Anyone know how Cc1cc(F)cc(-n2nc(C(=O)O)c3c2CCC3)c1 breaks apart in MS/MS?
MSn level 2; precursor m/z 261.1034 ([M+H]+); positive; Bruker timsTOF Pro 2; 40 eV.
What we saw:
109.0459[25](C7H6F+) 149.0646[46] 160.0569[10] 174.0666[8] 187.0683[25](C11H8FN2+) 188.0844[10] 200.0770[9](C12H9FN2+) 243.0936[100](C14H12FN2O+)
